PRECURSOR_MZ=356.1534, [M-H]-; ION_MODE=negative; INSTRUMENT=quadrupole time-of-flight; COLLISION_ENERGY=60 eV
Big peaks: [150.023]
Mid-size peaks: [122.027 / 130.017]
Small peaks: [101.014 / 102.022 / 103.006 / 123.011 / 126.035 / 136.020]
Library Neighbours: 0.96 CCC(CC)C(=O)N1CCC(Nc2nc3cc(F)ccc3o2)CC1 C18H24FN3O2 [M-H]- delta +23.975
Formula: C18H20FN5O2
Smiles: CCN1C(=O)CC(CNc2nc3cc(F)ccc3o2)C1c1nccn1C
Name: (4S,5R)-1-ethyl-4-{[(5-fluoro-1,3-benzoxazol-2-yl)amino]methyl}-5-(1-methyl-1H-imidazol-2-yl)pyrrolidin-2-one
